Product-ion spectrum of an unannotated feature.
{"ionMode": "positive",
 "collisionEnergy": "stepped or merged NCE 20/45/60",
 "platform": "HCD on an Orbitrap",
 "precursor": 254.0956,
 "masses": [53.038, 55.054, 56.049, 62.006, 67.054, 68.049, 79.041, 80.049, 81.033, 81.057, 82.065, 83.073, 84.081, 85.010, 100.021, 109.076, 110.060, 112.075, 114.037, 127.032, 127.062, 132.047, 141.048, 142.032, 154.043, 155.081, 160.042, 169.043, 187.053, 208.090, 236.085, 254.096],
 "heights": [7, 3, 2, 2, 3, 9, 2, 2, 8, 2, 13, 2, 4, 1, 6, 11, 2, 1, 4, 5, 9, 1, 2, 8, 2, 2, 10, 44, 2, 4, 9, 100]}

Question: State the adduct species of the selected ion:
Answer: [M+H]+
Question: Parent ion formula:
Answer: C11H16N3O2S+
Question: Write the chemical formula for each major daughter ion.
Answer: 236.085 C11H14N3OS+; 127.062 C6H9NO2+; 82.065 C5H8N+; 81.033 C5H5O+; 68.049 C4H6N+
Question: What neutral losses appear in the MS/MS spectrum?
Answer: H2O (water) to 236.085
Question: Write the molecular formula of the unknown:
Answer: C11H15N3O2S
Question: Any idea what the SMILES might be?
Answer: O=C(O)C1CCCN(c2nc(C3CC3)ns2)C1
